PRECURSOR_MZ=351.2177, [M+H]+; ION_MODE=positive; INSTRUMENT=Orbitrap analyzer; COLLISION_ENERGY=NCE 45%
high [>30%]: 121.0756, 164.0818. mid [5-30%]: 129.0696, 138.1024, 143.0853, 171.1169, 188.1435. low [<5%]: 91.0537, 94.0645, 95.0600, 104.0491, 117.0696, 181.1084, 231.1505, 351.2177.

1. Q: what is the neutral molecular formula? C21H26N4O
2. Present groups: urea; benzene ring; imidazole
3. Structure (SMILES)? C12CCC(Cc3ccccc3C1)C2NC(=O)NC1CCc2nc[nH]c2C1
